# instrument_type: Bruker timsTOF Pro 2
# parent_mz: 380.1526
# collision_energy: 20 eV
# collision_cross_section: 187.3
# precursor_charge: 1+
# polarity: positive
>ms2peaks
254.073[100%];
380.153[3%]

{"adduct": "[M+H]+", "neutral_mass": "379.1445", "candidate_formulas": "C14H23ClF5N3O (+0.9 ppm), C20H18FN5O2 (+2.3 ppm), C12H23ClFN9S (-4.3 ppm), C12H26FNO11 (-9.7 ppm); 94 CHNOPSFCl formulas within 10 ppm", "formula": "C20H18FN5O2", "precursor_ion": "C20H19FN5O2+", "fragments": "254.073 C14H9FN3O+", "smiles": "Cc1cc(CN(C)C(=O)c2cnn(-c3ccccc3F)c2-n2cccc2)no1"}
